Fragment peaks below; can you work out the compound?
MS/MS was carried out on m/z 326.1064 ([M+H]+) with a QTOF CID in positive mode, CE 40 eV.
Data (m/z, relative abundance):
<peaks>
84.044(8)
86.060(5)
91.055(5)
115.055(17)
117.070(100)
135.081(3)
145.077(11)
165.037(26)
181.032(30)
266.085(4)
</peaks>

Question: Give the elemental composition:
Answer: C15H19NO5S
Question: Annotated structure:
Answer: O=C(O)CC1COCCN1S(=O)(=O)c1ccc2c(c1)CCC2
Question: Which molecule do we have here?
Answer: 2-[4-(2,3-dihydro-1H-indene-5-sulfonyl)morpholin-3-yl]acetic acid
